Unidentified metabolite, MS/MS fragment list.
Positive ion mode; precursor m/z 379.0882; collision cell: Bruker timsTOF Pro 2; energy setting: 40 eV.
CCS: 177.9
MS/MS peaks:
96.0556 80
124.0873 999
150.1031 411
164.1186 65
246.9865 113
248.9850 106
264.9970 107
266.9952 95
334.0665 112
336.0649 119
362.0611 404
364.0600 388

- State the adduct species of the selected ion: [M+H]+
- Chemical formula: C15H19BrN6O
- Enter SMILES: CCn1cnnc1C1CCCN(c2cc(Br)cnc2C(N)=O)C1
